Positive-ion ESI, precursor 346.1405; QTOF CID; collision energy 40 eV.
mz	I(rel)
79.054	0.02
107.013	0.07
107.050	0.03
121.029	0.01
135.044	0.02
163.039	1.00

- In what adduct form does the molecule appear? [M+H]+
- Neutral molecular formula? C17H19N3O5
- For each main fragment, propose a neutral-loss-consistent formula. 163.039 C9H7O3+, 107.050 C7H7O+, 107.013 C6H3O2+
- Suggested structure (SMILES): Cc1nnc(C2CN(C(=O)c3cccc4c3OCCO4)CC(C)O2)o1
